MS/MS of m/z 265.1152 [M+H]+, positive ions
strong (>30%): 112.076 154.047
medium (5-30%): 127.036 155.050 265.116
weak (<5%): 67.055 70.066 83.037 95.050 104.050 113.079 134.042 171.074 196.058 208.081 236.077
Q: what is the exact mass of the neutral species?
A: 264.1074
Q: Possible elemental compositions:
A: C9H20N4OS2 (+0.3 ppm), C9H12N8O2 (-1.5 ppm), C14H14F2N2O (+1.9 ppm), C14H17FN2S (-6.5 ppm), C7H17N6O3P (-7.8 ppm); 19 CHNOPSFCl formulas within 10 ppm
Q: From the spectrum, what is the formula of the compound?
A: C14H14F2N2O
Q: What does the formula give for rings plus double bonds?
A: 8
Q: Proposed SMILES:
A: CCCc1cc(=O)[nH]c(-c2ccc(C(F)F)cc2)n1
Q: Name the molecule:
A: 2-[4-(difluoromethyl)phenyl]-6-propyl-3,4-dihydropyrimidin-4-one
Q: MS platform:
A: Bruker timsTOF Pro 2
Q: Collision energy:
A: 40 eV
Q: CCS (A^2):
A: 162.3
